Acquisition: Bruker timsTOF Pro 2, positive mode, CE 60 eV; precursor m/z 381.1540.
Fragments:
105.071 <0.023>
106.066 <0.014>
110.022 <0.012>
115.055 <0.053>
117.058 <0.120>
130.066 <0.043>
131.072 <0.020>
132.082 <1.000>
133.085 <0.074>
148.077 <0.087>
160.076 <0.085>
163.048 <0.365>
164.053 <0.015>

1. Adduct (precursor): [M+H]+
2. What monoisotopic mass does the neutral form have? 380.1460
3. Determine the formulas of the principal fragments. 163.048 C6H6F3N2+; 115.055 C9H7+
4. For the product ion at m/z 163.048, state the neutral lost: C12H14N2O2
5. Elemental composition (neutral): C18H19F3N4O2
6. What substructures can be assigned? amide, lactam, benzene ring, pyrazole, trifluoromethyl
7. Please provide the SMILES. Cn1cc(CNC(=O)CCN2C(=O)CCc3ccccc32)c(C(F)(F)F)n1
